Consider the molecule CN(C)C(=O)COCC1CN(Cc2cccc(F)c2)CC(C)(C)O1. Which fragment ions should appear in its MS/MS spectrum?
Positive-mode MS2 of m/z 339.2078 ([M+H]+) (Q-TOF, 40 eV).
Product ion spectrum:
strong (>30%): 109.0450 [C7H6F+]
medium (5-30%): 84.0809 [C5H10N+] 86.0602 [C4H8NO+] 104.0710 [C4H10NO2+] 126.0920 [C7H12NO+] 146.0819 [C6H12NO3+] 164.0877 [C10H11FN+]
weak (<5%): 109.0889 [C7H11N+]
Collision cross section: 180.5
